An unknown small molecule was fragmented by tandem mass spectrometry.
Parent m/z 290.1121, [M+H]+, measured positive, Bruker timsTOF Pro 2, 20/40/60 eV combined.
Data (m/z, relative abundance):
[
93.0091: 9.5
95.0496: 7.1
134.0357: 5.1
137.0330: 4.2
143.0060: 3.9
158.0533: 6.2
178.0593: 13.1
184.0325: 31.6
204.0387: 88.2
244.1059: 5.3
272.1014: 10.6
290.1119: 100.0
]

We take [M+H]+, so the intact neutral weighs 290.1121 - 1.0073 = 289.1048 Da.
formula_candidates=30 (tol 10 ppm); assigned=C12H14F3N3O2; error=+3.5 ppm; rdbe=6
Top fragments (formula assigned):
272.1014 C12H13F3N3O+, loss of water (H2O)
244.1059 C11H13F3N3+, loss of formic acid (or H2O + CO) (CH2O2)
204.0387 C7H5F3N3O+, loss of C5H10O
178.0593 C6H7F3N3+, loss of C6H8O2
95.0496 C6H7O+, loss of C6H8F3N3O
Conclusion: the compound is Cc1nc(NC2CCCC2C(=O)O)cc(C(F)(F)F)n1, formula C12H14F3N3O2.
